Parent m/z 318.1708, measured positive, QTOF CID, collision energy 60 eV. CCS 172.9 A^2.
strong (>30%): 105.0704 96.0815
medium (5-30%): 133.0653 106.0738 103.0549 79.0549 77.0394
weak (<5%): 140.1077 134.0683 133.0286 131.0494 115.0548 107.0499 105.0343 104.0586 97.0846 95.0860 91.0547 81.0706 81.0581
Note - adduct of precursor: [M+H]+. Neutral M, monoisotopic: 317.1627. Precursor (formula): C18H24NO4+. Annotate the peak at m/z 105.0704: C8H9+. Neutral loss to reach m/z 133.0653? C9H15NO3. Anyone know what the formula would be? C18H23NO4. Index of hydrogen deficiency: 8. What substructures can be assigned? carboxylic acid, amide, benzene ring, piperidine. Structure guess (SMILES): O=C(O)CCC1CCCN(C(=O)C2CCOc3ccccc32)C1. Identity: 3-[1-(3,4-dihydro-2H-1-benzopyran-4-carbonyl)piperidin-3-yl]propanoic acid.
